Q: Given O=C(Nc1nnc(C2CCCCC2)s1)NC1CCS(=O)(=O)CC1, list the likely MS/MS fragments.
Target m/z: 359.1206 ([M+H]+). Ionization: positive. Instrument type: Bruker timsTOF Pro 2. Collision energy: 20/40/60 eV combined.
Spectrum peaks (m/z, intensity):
(75.001 10.5);
(81.070 3.7);
(83.086 5.4);
(102.012 4.7);
(110.097 2.9);
(127.992 3.0);
(142.069 6.3);
(150.059 4.1);
(167.064 3.9);
(184.091 86.5);
(186.088 5.6);
(210.070 100.0);
(212.067 7.2);
(359.121 35.9)
Collision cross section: 192.0
